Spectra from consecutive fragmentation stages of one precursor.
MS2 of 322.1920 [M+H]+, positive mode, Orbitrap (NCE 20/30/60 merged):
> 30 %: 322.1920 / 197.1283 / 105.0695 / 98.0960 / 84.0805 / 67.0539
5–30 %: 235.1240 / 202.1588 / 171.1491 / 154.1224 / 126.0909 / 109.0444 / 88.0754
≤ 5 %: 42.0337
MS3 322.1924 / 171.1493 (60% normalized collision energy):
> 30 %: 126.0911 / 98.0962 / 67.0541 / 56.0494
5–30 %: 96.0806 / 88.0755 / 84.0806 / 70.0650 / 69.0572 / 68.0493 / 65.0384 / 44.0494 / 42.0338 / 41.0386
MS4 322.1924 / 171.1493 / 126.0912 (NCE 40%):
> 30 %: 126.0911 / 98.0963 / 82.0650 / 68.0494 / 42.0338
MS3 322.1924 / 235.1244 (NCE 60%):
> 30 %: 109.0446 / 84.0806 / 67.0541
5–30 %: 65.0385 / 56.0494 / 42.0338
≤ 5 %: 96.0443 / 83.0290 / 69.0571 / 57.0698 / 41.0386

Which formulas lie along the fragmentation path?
C17H25FN3O2+, minus C8H6FNO gives C9H19N2O+, minus C2H7N gives C7H12NO+
C17H25FN3O2+, minus C4H9NO gives C13H16FN2O+
FORMULA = C17H24FN3O2
SMILES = C1COCCN1C1(CNC(=O)NCc2ccc(F)cc2)CCC1
